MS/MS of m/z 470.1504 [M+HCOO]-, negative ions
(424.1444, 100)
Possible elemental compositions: C21H23N5O3S (+0.1 ppm), C15H29Cl2N7OS (-2.2 ppm), C17H32Cl2F3NOS (-2.8 ppm), C17H22F2N7O2P (-4.4 ppm); 82 CHNOPSFCl formulas within 5 ppm
What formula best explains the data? C21H23N5O3S
Putative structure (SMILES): c1(S(=O)(=O)N2CCCC(C(=O)Nc3ccc(C)cn3)C2)cnn(-c2ccccc2)c1
Which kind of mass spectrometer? Orbitrap ID-X
Energy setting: 20% (normalized)
